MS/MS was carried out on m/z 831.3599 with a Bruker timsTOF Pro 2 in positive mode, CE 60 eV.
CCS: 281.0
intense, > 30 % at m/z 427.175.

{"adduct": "[2M+Na]+", "neutral_mass": "404.1848", "formula": "C23H24N4O3", "rdbe": "14"}
